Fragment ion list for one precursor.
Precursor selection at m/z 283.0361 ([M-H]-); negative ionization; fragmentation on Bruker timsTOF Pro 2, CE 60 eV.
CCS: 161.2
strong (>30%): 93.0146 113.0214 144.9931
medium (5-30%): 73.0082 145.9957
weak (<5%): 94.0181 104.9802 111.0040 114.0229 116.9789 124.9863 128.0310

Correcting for [M-H]-, the parent compound comes out at 283.0361 + 1.0073 = 284.0434 Da.
formula_candidates=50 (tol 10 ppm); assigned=C12H10F2N2O2S; error=+1.0 ppm; rdbe=8
Annotated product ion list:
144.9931 C6H3F2S-, loss of C6H6N2O2
124.9863 C6H2FS-, loss of C6H7FN2O2
113.0214 C6H3F2-, loss of C6H6N2O2S
104.9802 C6HS-, loss of C6H8F2N2O2
93.0146 C6H2F-, loss of C6H7FN2O2S
73.0082 C6H-, loss of C6H8F2N2O2S
Likely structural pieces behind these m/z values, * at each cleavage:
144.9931 *Sc1ccc(F)c(F)c1
113.0214 *c1ccc(F)c(F)c1
Everything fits Cc1cc(NC(=O)CSc2ccc(F)c(F)c2)on1, a C12H10F2N2O2S molecule.
Positional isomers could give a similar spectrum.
